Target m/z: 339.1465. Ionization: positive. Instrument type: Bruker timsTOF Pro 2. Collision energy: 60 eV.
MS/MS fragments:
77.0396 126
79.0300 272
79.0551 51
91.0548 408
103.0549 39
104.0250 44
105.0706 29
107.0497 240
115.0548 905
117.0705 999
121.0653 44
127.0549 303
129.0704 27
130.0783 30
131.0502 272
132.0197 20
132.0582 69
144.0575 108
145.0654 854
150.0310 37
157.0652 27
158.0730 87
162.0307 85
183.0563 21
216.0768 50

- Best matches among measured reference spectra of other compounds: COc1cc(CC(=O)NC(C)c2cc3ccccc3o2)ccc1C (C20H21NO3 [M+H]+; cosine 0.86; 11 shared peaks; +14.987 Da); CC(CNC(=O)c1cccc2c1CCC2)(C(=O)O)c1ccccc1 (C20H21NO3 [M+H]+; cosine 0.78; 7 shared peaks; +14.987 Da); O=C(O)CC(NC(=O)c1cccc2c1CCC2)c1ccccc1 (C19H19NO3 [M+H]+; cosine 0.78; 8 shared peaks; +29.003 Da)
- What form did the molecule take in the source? [M+H]+
- Anyone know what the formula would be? C18H18N4O3
- What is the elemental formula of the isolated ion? C18H19N4O3+
- Which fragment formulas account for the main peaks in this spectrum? 145.0654 C10H9O+; 117.0705 C9H9+; 115.0548 C9H7+
- Substructure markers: 91.0548 = benzyl/tropylium; 77.0396 = phenyl
- Compound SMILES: NC(=O)c1nccnc1C(=O)N1CCC2(CCc3ccccc3O2)C1
